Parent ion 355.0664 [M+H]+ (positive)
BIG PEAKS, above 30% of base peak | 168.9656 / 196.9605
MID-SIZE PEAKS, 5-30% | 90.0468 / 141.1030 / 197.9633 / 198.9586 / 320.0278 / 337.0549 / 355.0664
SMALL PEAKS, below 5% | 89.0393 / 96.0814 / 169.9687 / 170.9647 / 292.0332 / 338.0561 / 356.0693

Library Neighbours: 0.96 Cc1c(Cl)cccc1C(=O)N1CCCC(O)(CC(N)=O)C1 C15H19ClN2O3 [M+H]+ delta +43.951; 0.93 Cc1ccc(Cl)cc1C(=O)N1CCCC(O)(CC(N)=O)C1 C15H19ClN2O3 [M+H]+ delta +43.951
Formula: C15H19BrN2O3
Neutral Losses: H2O (water) to 337.0549
Smiles: OC1(CC(N)=O)CCCN(C(=O)c2cccc(Br)c2C)C1
Instrument: Bruker timsTOF Pro 2
Collision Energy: stepped 20/40/60 eV
Ccs: 170.0
